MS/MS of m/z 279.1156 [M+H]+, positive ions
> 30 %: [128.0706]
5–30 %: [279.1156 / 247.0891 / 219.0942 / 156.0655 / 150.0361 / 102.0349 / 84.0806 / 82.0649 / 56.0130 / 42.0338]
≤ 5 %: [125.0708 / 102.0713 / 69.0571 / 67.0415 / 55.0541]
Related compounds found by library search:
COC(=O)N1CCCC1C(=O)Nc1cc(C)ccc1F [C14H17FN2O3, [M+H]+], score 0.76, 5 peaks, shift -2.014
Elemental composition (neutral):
C11H16F2N2O4
Precursor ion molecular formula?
C11H17F2N2O4+
Main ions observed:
247.0891 C10H13F2N2O3+; 219.0942 C9H13F2N2O2+; 128.0706 C6H10NO2+; 102.0349 C4H5FNO+; 84.0806 C5H10N+; 82.0649 C5H8N+; 56.0130 C2H2NO+; 42.0338 C2H4N+
Propose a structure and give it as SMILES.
COC(=O)N1CCCC1C(=O)N1CC(OC(F)F)C1
Instrument:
Orbitrap ID-X, MSn scans merged into one pseudo-MS2
Energy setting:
merged NCE 15/20/40/60
